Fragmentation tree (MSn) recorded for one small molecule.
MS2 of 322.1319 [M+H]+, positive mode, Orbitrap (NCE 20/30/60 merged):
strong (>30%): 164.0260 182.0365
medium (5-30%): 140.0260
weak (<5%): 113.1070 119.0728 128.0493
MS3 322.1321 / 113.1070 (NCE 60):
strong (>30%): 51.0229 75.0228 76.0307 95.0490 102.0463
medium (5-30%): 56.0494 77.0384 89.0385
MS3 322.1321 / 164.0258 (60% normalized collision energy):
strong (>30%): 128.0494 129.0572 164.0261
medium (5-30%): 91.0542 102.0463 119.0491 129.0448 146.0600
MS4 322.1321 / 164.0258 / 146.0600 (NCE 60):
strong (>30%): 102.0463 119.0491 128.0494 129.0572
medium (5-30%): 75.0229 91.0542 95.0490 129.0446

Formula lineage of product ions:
C16H21ClN3O2+, minus C10H8ClNO2 gives C6H13N2+
C16H21ClN3O2+, minus C7H14N2O2 gives C9H7ClN+
Question: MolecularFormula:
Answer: C16H20ClN3O2
Question: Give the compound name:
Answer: 4-[5-chloro-2-(ethylamino)benzoyl]-1-cyclopropylpiperazin-2-one
Question: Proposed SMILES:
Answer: N(CC)c1ccc(Cl)cc1C(=O)N1CCN(C2CC2)C(=O)C1
